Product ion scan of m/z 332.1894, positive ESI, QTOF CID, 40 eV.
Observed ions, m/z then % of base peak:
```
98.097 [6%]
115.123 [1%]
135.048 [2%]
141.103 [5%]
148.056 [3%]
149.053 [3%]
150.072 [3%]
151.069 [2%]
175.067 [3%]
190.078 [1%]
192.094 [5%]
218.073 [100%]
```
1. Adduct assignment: [M+H]+
2. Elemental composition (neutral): C17H22FN5O
3. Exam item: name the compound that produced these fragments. 3-[1-(3-fluorophenyl)-5-methyl-1H-pyrazol-3-yl]-1-(1-methylpiperidin-4-yl)urea
4. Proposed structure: Cc1cc(NC(=O)NC2CCN(C)CC2)nn1-c1cccc(F)c1
